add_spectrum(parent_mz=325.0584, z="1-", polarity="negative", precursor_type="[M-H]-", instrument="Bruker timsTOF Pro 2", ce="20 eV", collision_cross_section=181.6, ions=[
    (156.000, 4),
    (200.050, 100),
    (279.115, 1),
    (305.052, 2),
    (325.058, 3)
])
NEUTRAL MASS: 326.0660
PRECURSOR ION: C10H12F3N4O3S-
FRAGMENTS: 200.050 C7H10N3O2S-
FORMULA: C10H13F3N4O3S
GROUPS: sulfonamide; urea; pyridine; trifluoromethyl
SMILES: CN(C)S(=O)(=O)c1ccc(NC(=O)NCC(F)(F)F)nc1
